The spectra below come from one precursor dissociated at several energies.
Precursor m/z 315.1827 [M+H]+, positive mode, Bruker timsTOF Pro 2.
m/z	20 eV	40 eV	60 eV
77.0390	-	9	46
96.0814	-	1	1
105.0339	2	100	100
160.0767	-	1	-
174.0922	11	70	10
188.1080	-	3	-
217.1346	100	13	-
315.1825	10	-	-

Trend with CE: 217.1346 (C13H17N2O+) dominant early, 105.0339 (C7H5O+) dominant late.
1. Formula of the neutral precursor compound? C17H22N4O2
2. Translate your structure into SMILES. CCc1nnc(CN2CCC(NC(=O)c3ccccc3)CC2)o1
